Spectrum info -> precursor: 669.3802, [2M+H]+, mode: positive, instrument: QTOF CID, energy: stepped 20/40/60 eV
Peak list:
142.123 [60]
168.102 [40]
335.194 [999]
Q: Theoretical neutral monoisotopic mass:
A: 334.1868
Q: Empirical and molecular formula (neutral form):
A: C16H25F3N2O2
Q: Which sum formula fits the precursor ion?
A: C32H51F6N4O4+
Q: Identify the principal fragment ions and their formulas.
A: 335.194 C16H26F3N2O2+; 168.102 C9H14NO2+; 142.123 C8H16NO+
Q: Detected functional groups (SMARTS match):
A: urea, pyrrolidine, trifluoromethyl
Q: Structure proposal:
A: C1COCCC12CCN(C(=O)NC1CCCC(C(F)(F)F)C1)C2
